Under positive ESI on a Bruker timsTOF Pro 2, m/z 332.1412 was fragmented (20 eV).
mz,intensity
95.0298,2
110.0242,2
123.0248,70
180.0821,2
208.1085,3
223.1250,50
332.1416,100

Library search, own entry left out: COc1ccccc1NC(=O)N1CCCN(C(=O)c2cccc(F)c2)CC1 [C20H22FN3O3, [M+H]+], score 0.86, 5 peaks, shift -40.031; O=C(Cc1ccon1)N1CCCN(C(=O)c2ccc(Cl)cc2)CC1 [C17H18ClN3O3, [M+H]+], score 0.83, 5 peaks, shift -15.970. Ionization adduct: [M+H]+. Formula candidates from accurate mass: C17H18FN3O3 (+2.1 ppm), C14H22FN3O3S (-8.1 ppm), C10H23F2N5OS2 (+8.2 ppm); 54 CHNOPSFCl formulas within 10 ppm. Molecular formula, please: C17H18FN3O3. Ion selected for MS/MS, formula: C17H19FN3O3+. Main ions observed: 223.1250 C12H16FN2O+, 123.0248 C7H4FO+. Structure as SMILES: O=C(Cc1ccon1)N1CCCN(C(=O)c2ccc(F)cc2)CC1.
